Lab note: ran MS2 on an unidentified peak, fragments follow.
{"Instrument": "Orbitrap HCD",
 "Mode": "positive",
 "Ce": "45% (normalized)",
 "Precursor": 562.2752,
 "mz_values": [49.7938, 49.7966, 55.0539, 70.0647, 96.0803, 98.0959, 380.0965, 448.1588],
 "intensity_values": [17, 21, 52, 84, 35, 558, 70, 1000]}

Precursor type [M+H]+; M(neutral) = 562.2752 - 1.0073 = 561.2679 Da.
Accurate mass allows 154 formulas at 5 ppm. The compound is C27H34F3N7O3 (+0.7 ppm, 13 rings plus double bonds).
My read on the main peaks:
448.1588 C21H21F3N5O3+, loss of C6H14N2
380.0965 C16H13F3N5O3+, loss of C11H22N2
98.0959 C6H12N+, loss of C21H23F3N6O3
96.0803 C6H10N+, loss of C21H25F3N6O3
70.0647 C4H8N+, loss of C23H27F3N6O3
55.0539 C4H7+, loss of C23H28F3N7O3
We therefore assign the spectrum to COc1cc(C(=O)NC2CCN(C)CC2)c(F)cc1Nc1ncc2c(n1)N(C1CCCC1)CC(F)(F)C(=O)N2C, a compound of formula C27H34F3N7O3.
